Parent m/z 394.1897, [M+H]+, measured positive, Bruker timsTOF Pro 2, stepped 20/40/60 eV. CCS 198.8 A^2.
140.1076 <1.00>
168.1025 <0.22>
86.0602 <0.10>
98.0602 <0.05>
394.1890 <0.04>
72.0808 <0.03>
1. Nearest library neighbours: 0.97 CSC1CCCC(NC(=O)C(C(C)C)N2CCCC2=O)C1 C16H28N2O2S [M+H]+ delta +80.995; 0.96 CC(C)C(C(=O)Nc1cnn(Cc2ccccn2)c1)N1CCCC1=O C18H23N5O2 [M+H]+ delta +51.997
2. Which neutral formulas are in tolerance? C20H28ClN3O3 (+1.3 ppm), C17H32ClN3O3S (-7.3 ppm), C18H27F4N3S (-9.6 ppm), C18H29F2NO4S (+9.9 ppm); 82 CHNOPSFCl formulas within 10 ppm
3. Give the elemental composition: C20H28ClN3O3
4. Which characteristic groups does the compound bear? amide; lactam; benzene ring; aryl chloride
5. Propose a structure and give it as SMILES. CCN(CC)C(=O)c1ccc(NC(=O)C(C(C)C)N2CCCC2=O)cc1Cl
